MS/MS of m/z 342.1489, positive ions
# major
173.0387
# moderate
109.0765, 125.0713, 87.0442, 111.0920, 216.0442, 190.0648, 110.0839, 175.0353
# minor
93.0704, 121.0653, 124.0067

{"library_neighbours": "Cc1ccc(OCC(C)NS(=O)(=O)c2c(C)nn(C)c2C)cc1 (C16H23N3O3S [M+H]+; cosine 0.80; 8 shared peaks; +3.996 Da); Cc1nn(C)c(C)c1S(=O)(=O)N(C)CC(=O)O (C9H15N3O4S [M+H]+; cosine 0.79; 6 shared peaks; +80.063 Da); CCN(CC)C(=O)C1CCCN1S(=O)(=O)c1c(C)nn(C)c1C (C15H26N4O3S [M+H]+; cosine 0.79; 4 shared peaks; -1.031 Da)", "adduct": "[M+H]+", "neutral_mass": "341.1409", "formula": "C15H23N3O4S", "fragments": "111.0920 C6H11N2+, 110.0839 C6H10N2+, 109.0765 C6H9N2+, 93.0704 C7H9+, 87.0442 C4H7O2+", "smiles": "COC(=O)C1C2CCC(C2)C1NS(=O)(=O)c1c(C)nn(C)c1C", "name": "methyl 3-(1,3,5-trimethyl-1H-pyrazole-4-sulfonamido)bicyclo[2.2.1]heptane-2-carboxylate", "instrument": "Bruker timsTOF Pro 2", "collision_energy": "40 eV", "ccs": "176.3"}
